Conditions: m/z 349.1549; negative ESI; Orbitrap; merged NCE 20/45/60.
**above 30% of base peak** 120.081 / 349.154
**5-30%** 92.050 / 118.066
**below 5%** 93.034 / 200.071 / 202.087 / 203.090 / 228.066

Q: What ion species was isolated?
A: [M-H]-
Q: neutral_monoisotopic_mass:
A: 350.1630
Q: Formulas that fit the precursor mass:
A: C13H23F5N2O3 (-2.0 ppm), C21H22N2O3 (-2.5 ppm), C11H23ClF4N6 (+3.7 ppm), C15H27ClN2O5 (+3.8 ppm), C14H27N2O6P (+4.3 ppm); 27 CHNOPSFCl formulas within 5 ppm
Q: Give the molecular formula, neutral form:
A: C21H22N2O3
Q: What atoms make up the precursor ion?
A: C21H21N2O3-
Q: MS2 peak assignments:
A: 120.081 C8H10N-, 118.066 C8H8N-, 92.050 C6H6N-
Q: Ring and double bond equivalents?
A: 12
Q: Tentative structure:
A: CCc1cccc2c1c(O)c(C(=O)N(CC)c1ccccc1)c(=O)n2C
Q: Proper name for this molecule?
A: Paquinimod
